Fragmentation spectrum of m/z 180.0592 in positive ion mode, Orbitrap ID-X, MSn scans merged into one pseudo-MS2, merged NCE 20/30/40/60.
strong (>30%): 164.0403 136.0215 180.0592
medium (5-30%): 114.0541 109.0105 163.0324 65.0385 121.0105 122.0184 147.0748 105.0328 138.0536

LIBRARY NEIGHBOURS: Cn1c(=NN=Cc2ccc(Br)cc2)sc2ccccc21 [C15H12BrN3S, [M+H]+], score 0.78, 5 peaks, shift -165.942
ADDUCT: [M+H]+
NEUTRAL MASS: 179.0517
FORMULA: C8H9N3S
NAME: Besthorn's hydrazone
SMILES: Cn1c(=NN)sc2ccccc21
